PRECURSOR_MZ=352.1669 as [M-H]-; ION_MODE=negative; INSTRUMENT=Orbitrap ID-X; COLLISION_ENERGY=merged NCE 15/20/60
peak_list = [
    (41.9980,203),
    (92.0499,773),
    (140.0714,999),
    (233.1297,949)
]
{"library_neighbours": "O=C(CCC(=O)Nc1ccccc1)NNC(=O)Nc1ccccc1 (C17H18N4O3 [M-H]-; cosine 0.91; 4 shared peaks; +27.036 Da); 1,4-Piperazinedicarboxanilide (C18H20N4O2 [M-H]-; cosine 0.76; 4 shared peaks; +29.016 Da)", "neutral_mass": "353.1739", "candidate_formulas": "C12H25ClFN7O2 (-0.1 ppm), C20H23N3O3 (+0.7 ppm), C17H24FN3O4 (-2.6 ppm), C15H23F4N3O2 (+4.4 ppm); 23 CHNOPSFCl formulas within 5 ppm", "formula": "C20H23N3O3", "fragments": "233.1297 C13H17N2O2-; 140.0714 C7H10NO2-; 92.0499 C6H6N-; 41.9980 CNO-", "smiles": "O=C(Nc1ccccc1)NC1CCCC(OC(=O)Nc2ccccc2)C1"}
